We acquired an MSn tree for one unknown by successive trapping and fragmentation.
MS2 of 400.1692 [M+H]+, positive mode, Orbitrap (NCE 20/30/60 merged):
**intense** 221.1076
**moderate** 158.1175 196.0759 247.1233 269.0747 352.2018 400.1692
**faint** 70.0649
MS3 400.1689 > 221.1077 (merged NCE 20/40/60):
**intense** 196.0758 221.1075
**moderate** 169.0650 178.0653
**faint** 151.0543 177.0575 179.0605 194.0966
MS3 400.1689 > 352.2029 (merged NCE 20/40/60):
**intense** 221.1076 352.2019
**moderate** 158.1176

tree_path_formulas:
C21H26N3O3S+ -(C6H13NO3S)-> C15H13N2+
C21H26N3O3S+ -(OS)-> C21H26N3O2+
Proposed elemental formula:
C21H25N3O3S
State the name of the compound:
Quetiapine Sulfoxide
Please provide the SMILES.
[O-][S+]1c2ccccc2N=C(N2CCN(CCOCCO)CC2)c2ccccc21
